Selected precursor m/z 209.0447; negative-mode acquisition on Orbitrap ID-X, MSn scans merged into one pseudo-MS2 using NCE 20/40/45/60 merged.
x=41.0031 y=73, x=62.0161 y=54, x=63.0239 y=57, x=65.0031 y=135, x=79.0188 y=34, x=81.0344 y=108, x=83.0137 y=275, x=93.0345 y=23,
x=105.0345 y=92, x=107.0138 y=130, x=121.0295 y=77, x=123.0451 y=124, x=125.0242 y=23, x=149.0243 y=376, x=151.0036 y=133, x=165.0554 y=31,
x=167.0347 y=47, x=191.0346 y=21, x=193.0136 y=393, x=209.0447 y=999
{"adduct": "[M-H]-", "candidate_formulas": "C5H11ClN4O3 (0.0 ppm), C8H12F2O2S (-3.0 ppm), C10H10O5 (-4.0 ppm); 5 CHNOPSFCl formulas within 5 ppm", "formula": "C10H10O5", "class": "Carbonyl compounds", "smiles": "O=C(C)c1c(O)cc(O)c(C(C)=O)c1O", "name": "2,4-Diacetylphloroglucinol", "reported_from": "Pseudomonas fluorescens, Pseudomonas protegens"}
